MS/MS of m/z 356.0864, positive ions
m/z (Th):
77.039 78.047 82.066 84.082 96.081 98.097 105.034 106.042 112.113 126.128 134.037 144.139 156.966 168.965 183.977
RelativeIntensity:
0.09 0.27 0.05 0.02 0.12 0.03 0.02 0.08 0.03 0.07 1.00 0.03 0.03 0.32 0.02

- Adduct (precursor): [M+H]+
- Monoisotopic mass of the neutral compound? 355.0783
- Top-ranked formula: C16H22BrNO3
- Rings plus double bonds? 6
- SMILES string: CCCC1(CO)CCN(C(C(=O)O)c2cccc(Br)c2)C1
- Instrument: Bruker timsTOF Pro 2
- CE: 60 eV
- CCS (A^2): 176.4
